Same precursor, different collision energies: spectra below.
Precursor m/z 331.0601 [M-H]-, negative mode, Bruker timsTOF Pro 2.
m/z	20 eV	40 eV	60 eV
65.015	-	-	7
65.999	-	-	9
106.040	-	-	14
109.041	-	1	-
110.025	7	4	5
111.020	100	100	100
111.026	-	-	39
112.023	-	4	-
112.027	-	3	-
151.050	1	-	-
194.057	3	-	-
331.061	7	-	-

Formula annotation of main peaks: 111.020 C4H3N2O2-; 106.040 C5H4N3-
Best-fit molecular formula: C15H13ClN4O3
Best-matching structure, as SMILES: c1cc(-c2noc(C(C)NC(=O)c3cc(C)no3)n2)ccc1Cl
